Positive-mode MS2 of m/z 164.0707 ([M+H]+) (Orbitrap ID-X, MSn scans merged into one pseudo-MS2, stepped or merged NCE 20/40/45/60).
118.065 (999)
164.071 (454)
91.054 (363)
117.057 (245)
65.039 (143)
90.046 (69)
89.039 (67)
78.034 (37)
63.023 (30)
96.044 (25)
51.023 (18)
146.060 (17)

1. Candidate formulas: C9H9NO2 (+0.6 ppm)
2. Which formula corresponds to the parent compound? C9H9NO2
3. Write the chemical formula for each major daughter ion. 118.065 C8H8N+; 117.057 C8H7N+; 91.054 C7H7+
4. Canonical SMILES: O=C(O)C1Cc2cccnc2C1
